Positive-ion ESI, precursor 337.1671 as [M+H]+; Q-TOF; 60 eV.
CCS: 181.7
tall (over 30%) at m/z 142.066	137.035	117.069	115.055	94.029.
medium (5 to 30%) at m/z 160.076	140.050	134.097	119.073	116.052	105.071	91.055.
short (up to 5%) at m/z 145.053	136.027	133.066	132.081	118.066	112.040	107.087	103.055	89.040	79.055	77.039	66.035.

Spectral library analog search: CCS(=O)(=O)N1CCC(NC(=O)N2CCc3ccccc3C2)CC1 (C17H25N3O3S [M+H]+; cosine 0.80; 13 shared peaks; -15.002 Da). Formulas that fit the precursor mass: C16H29FO2S2 (+1.6 ppm), C12H25F4N2O2P (+2.5 ppm), C19H20N4O2 (+3.6 ppm); 41 CHNOPSFCl formulas within 10 ppm. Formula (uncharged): C19H20N4O2. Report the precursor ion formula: C19H21N4O2+. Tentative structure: N#CCCCOc1cccnc1NC(=O)N1CCc2ccccc2C1.
